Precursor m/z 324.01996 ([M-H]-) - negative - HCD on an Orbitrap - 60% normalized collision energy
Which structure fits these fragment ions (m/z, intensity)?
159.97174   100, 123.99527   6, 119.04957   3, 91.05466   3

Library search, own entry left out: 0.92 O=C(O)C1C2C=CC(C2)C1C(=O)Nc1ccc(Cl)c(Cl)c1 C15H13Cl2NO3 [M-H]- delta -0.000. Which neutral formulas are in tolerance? C15H13Cl2NO3 (0.0 ppm), C9H10F2N3O6P (-0.9 ppm), C13H9ClFN3O4 (+2.1 ppm), C12H9FN3O5P (+2.6 ppm), C10H11F3N3O2PS (+3.3 ppm); 43 CHNOPSFCl formulas within 5 ppm. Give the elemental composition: C15H13Cl2NO3. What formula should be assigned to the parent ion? C15H12Cl2NO3-. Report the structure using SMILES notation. O=C(O)C1C2C=CC(C2)C1C(=O)Nc1cc(Cl)ccc1Cl.
